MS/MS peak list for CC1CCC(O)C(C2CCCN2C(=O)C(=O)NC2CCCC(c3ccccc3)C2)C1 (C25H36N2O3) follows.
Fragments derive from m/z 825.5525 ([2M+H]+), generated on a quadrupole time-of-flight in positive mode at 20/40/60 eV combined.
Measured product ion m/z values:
moz: [413.2804, 159.1196, 149.1316, 166.1584, 91.0547]
y: [1.00, 0.22, 0.12, 0.10, 0.06]
assignment: ["C25H37N2O3+", null, "C11H17+", "C11H20N+", "C7H7+"]
Collision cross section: 270.8
